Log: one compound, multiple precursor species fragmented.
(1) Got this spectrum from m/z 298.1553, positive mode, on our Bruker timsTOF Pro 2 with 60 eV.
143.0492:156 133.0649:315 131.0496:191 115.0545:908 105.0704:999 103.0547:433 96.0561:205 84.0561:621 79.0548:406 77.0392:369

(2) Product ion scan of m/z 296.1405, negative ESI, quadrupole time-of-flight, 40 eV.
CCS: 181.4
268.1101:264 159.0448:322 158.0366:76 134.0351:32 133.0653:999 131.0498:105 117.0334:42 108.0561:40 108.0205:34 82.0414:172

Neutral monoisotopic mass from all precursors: 297.1480 from 298.1553 as [M+H]+, 297.1478 from 296.1405 as [M-H]-.
Formula	C17H19N3O2
Fragments	from the [M-H]- precursor, 268.1101 C15H14N3O2-; 159.0448 C10H7O2-; 133.0653 C9H9O-; 131.0498 C9H7O-; 82.0414 C3H4N3-
Smiles	c1ccc(C2CC2C(=O)Nc2ccnn2C2CCC2)cc1O
